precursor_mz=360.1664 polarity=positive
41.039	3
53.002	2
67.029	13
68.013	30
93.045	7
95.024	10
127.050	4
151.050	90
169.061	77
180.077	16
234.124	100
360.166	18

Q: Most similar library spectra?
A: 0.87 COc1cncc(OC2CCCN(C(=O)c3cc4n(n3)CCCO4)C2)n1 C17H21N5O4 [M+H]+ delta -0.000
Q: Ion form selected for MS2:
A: [M+H]+
Q: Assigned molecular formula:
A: C17H21N5O4
Q: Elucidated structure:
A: COc1cnc(OC2CCN(C(=O)c3cc4n(n3)CCCO4)CC2)nc1
Q: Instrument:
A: Orbitrap ID-X, MSn scans merged into one pseudo-MS2
Q: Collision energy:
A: NCE 15/20/40/60 merged
